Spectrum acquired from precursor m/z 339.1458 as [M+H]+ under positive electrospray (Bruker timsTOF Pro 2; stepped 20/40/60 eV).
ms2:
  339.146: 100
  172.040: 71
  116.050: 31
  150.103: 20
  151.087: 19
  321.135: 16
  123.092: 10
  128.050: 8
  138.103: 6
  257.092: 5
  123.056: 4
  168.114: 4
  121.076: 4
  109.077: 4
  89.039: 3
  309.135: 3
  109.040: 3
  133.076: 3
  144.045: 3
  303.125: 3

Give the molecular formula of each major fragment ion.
172.040 C10H6NO2+; 150.103 C8H12N3+; 116.050 C8H6N+
Molecular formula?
C18H18N4O3
Functional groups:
amide; benzene ring; pyridine; imidazole
Output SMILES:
N(C(=O)c1cc2ccccc2[nH]c1=O)C1CCOC1c1nccn1C
